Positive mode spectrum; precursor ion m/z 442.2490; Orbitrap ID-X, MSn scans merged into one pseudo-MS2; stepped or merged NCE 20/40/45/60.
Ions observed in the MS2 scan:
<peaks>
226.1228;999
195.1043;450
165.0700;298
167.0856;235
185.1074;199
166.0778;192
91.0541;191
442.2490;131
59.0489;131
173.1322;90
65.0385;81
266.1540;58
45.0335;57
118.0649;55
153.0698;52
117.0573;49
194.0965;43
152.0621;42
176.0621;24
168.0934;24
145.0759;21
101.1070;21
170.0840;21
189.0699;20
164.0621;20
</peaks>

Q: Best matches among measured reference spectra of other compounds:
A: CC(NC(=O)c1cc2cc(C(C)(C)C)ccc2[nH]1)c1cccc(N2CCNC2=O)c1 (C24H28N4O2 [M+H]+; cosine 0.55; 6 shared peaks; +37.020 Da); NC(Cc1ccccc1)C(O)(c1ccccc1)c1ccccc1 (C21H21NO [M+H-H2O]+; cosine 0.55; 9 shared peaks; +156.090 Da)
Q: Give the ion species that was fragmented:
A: [M+H-H2O]+
Q: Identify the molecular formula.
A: C28H33N3O3
Q: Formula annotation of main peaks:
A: 226.1228 C15H16NO+, 195.1043 C14H13N+, 185.1074 C12H13N2+, 167.0856 C13H11+, 165.0700 C13H9+
Q: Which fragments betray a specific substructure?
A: 91.0541 = benzyl/tropylium
Q: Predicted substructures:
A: amide; methoxy; primary amine; benzene ring; pyridine
Q: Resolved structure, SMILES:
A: c1cc(COC)ccc1-c1ccc(N(CC(N)C(C)OC)C(=O)C2CC2c2ccccn2)cc1
